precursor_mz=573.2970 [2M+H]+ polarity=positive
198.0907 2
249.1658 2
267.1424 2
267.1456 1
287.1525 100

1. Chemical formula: C12H19FN4O3
2. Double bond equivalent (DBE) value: 5
3. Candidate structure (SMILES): N1(C(=O)COCc2nc(C)no2)CCNCC(C)(F)C1
4. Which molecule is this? 1-(6-fluoro-6-methyl-1,4-diazepan-1-yl)-2-[(3-methyl-1,2,4-oxadiazol-5-yl)methoxy]ethan-1-one
5. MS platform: Bruker timsTOF Pro 2
6. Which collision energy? 20 eV
7. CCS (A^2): 227.2
